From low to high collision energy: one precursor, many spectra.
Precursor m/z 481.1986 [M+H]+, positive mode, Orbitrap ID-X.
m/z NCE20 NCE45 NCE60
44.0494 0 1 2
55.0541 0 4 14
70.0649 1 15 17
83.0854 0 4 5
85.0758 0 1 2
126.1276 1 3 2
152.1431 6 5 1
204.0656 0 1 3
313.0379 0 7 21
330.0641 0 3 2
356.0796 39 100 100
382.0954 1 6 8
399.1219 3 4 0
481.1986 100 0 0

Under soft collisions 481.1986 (C26H30ClN4O3+) leads; under hard collisions 356.0796 (C18H15ClN3O3+) leads.
1. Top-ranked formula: C26H29ClN4O3
2. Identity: methyl 3-(4-chlorophenyl)-2-(4-cyclohexylpiperazin-1-yl)-4-oxo-3,4-dihydroquinazoline-7-carboxylate
3. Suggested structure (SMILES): COC(=O)c1ccc2c(=O)n(-c3ccc(Cl)cc3)c(N3CCN(C4CCCCC4)CC3)nc2c1
